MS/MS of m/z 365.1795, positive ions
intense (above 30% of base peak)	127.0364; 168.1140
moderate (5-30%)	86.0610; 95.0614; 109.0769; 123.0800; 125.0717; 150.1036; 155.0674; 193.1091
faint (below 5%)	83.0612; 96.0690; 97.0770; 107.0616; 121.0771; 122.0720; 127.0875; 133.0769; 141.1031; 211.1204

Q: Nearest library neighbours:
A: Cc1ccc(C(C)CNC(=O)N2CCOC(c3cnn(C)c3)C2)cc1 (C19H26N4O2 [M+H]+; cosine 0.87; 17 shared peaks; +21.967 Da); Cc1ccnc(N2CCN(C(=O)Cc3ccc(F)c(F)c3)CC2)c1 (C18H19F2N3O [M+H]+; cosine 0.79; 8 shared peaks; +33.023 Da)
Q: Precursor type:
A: [M+H]+
Q: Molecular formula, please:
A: C18H22F2N4O2
Q: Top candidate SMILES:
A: CCC(NC(=O)N1CCOC(c2cnn(C)c2)C1)c1ccc(F)cc1F
Q: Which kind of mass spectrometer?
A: Bruker timsTOF Pro 2
Q: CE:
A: 40 eV
Q: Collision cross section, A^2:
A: 180.6
